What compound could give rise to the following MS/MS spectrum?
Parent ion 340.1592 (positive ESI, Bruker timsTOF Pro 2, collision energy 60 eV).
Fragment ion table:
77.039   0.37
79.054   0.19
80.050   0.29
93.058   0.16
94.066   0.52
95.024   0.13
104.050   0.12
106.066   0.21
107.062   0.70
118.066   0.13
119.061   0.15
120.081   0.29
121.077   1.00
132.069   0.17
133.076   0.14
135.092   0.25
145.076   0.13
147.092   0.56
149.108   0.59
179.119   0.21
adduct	[M+H]+
formula	C15H19F2N5O2
smiles	c1cc(C(=O)NC2CCCc3cnn(CCOC)c32)n(C(F)F)n1
